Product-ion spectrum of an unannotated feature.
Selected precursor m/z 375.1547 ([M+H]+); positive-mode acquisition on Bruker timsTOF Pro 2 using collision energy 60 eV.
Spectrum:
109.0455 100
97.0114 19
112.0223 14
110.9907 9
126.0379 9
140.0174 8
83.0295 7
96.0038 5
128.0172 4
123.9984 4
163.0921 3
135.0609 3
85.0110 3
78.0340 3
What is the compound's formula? C20H23FN2O2S. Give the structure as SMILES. CC(=O)NCc1ccc(C(=O)NCC2(c3ccc(F)cc3)CCCC2)s1.
